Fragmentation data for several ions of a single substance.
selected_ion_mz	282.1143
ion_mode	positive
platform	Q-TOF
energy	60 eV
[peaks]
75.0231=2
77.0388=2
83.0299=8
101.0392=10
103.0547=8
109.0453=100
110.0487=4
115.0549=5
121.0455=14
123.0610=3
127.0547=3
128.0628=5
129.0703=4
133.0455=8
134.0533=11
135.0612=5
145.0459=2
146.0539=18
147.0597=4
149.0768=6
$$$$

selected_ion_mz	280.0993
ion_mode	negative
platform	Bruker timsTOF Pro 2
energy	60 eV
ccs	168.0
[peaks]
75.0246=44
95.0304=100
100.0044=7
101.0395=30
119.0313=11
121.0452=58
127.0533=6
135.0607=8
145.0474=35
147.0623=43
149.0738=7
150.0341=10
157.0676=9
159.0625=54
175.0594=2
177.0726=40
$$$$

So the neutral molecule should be 281.1070 from 282.1143 as [M+H]+; 281.1066 from 280.0993 as [M-H]-.
Composition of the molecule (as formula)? C14H16FNO4
For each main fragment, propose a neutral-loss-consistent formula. from the [M-H]- precursor, 177.0726 C11H10FO-, 159.0625 C11H8F-, 147.0623 C10H8F-, 121.0452 C8H6F-, 95.0304 C6H4F-
Resolved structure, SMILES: O=C(O)CNC(=O)C1(c2cccc(F)c2)CCOCC1
